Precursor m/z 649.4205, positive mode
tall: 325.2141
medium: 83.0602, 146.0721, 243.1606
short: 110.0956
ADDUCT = [2M+H]+
FORMULA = C18H24N6
SMILES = CN(CC1CCCN(C)C1c1cncn1C)c1ccc(C#N)nc1
INSTRUMENT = Bruker timsTOF Pro 2
COLLISION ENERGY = 40 eV
CCS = 246.4
